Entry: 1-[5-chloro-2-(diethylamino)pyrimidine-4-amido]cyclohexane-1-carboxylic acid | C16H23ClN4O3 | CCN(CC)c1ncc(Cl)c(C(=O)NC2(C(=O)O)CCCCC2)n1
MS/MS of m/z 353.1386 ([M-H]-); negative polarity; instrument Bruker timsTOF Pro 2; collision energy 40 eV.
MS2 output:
Ion m/z | I(rel) | Ion
273.171 | 100 | C15H21N4O-
231.112 | 11 | 
230.117 | 30 | 
230.113 | 12 | 
205.108 | 13 | C10H13N4O-
204.103 | 8 | 
201.077 | 7 | 
175.065 | 8 | 
175.061 | 6 | C8H7N4O-
150.106 | 7 | 
150.103 | 11 | C8H12N3-
122.072 | 48 | C6H8N3-
Ion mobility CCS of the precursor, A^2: 188.7
